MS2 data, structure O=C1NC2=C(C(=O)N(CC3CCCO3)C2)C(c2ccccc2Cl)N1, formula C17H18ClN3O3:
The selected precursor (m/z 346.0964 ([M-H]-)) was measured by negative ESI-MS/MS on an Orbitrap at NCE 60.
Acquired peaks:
	41.9981 : 0.11 (CNO-)
	148.0150 : 0.05 (C6H2N3O2-)
	149.0229 : 0.06 (C6H3N3O2-)
	162.0307 : 0.03 (C7H4N3O2-)
	163.0385 : 0.02 (C7H5N3O2-)
	189.0542 : 0.02 (C9H7N3O2-)
	206.0934 : 0.05 (C10H12N3O2-)
	234.0885 : 1.00 (C11H12N3O3-)
